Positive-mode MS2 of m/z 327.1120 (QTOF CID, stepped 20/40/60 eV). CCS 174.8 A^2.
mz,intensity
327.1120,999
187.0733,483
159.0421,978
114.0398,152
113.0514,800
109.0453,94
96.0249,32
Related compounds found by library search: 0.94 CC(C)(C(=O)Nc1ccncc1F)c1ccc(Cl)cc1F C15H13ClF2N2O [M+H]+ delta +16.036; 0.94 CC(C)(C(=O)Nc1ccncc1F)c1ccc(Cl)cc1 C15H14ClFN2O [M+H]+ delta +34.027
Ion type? [M+H]+
Give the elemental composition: C16H14F4N2O
Note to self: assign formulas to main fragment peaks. 187.0733 C10H10F3+; 113.0514 C5H6FN2+; 109.0453 C7H6F+
Any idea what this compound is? N-(3-fluoropyridin-4-yl)-2-methyl-2-[3-(trifluoromethyl)phenyl]propanamide
Predicted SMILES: CC(C)(C(=O)Nc1ccncc1F)c1cccc(C(F)(F)F)c1
